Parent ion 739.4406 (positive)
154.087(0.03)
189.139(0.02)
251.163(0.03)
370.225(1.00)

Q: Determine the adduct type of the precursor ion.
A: [2M+H]+
Q: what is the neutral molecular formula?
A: C20H27N5O2
Q: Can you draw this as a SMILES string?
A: CN1CCN(C(=O)c2cn(C3CCOCC3)nn2)CC1Cc1ccccc1
Q: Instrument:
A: Bruker timsTOF Pro 2
Q: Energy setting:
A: 40 eV
Q: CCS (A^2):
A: 284.9
